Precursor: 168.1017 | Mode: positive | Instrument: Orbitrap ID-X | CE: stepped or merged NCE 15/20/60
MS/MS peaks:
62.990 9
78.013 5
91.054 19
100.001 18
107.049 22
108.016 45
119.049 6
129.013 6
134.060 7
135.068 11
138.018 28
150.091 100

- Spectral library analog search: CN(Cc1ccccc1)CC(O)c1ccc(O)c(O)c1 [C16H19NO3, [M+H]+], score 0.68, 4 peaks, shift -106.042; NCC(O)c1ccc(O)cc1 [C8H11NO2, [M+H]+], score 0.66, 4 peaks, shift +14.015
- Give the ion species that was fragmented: [M+H]+
- Deduce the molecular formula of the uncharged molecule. C9H13NO2
- What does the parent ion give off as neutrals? H2O (water) to 150.091
- NP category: Alkaloids > Tyrosine alkaloids > Phenylethylamines
- Substructure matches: phenol; alcohol; secondary amine; benzene ring
- Identify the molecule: (-)-Synephrine
- SMILES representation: CNCC(O)c1ccc(O)cc1
